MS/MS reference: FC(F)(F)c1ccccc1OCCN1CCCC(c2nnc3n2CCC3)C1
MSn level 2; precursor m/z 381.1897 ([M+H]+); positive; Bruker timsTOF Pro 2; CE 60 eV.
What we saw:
intense: 136.087 [C7H10N3+] 143.031 [C7H5F2O+] 162.103 [C9H12N3+] 164.119 [C9H14N3+] 176.119 [C10H14N3+] 232.095 [C11H13F3NO+] | moderate: 110.072 [C5H8N3+] 110.097 [C7H12N+]
CCS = 183.1
